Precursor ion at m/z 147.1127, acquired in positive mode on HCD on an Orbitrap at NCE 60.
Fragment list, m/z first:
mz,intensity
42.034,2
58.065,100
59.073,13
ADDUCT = [M+H]+
FORMULA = C6H15N2O2+
FRAGMENTS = 59.073 C3H9N+, 58.065 C3H8N+
GROUPS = carboxylic acid
SMILES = C[N+](C)(C)NCCC(=O)O
NAME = Mildronate
